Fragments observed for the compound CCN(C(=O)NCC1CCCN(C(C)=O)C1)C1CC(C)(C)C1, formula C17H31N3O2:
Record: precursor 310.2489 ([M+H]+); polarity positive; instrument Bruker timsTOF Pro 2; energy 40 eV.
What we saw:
83.0856 -- 23 = C6H11+
96.0813 -- 6 = C6H10N+
98.0969 -- 13 = C6H12N+
128.1440 -- 19 = C8H18N+
140.1073 -- 4 = C8H14NO+
141.1029 -- 100 = C7H13N2O+
183.1135 -- 36 = C9H15N2O2+
CCS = 180.8
